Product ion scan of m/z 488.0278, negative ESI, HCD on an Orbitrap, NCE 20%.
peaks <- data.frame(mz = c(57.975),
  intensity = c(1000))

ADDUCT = [M-H]-
FORMULA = C21H20BrN3O4S
PRECURSOR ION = C21H19BrN3O4S-
GROUPS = amide; ketone; methoxy; benzene ring; aryl bromide
SMILES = COc1cc(C2NC(=S)NC(c3ccccc3)=C2C(C)=O)cc(Br)c1OCC(N)=O
